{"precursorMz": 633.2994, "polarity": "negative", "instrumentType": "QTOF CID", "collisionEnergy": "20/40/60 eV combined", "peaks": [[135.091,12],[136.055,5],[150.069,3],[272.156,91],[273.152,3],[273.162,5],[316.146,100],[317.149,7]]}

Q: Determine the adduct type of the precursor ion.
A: [2M-H]-
Q: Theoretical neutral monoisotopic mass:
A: 317.1540
Q: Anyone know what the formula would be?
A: C17H20FN3O2
Q: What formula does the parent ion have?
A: C34H39F2N6O4-
Q: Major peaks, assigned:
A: 316.146 C17H19FN3O2-, 272.156 C16H19FN3-, 135.091 C8H11N2-
Q: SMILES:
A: N1(C(C(=O)O)c2ccc(F)cc2)CCC(c2ccnn2C)CC1
Q: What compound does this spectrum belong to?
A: 2-(4-fluorophenyl)-2-[4-(1-methyl-1H-pyrazol-5-yl)piperidin-1-yl]acetic acid
